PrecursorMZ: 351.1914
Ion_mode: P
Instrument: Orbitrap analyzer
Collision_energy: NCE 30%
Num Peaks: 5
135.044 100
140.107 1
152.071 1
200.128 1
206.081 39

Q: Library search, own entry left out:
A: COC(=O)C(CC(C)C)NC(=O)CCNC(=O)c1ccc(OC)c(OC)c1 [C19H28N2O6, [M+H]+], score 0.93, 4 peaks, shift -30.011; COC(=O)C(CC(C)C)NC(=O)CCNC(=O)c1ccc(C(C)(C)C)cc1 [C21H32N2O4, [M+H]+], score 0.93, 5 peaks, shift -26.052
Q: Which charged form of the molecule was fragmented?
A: [M+H]+
Q: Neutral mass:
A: 350.1842
Q: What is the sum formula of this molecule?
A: C18H26N2O5
Q: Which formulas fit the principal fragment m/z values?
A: 206.081 C11H12NO3+, 135.044 C8H7O2+
Q: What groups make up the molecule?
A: ester; amide; methoxy; benzene ring
Q: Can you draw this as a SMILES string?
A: COC(=O)C(CC(C)C)NC(=O)CCNC(=O)c1ccc(OC)cc1
